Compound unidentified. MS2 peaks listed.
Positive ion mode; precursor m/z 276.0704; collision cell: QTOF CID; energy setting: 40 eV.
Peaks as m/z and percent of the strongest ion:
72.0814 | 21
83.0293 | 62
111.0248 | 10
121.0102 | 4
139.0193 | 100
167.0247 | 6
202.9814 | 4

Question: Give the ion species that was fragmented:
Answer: [M+H]+
Question: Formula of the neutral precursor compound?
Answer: C11H14FNO4S
Question: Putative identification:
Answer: 5-(diethylsulfamoyl)-2-fluorobenzoic acid
Question: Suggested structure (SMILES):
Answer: CCN(CC)S(=O)(=O)c1ccc(F)c(C(=O)O)c1
